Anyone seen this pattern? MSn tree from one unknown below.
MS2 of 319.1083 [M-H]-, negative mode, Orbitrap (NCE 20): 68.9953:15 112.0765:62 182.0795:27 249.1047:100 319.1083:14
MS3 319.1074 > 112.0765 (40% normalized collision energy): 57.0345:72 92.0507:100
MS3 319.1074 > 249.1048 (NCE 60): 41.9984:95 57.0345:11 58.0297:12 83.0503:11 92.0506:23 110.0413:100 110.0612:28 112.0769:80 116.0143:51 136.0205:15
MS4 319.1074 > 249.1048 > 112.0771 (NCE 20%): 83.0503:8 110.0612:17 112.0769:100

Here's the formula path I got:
C14H15F4N2O2- -(C8H5F4NO)-> C6H10NO-
C14H15F4N2O2- -(CHF3)-> C13H14FN2O2- -(C7H4FNO)-> C6H10NO-
Which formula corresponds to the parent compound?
C14H16F4N2O2
Write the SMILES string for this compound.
O=C(Nc1cccc(F)c1)N1CCC(C(O)C(F)(F)F)CC1
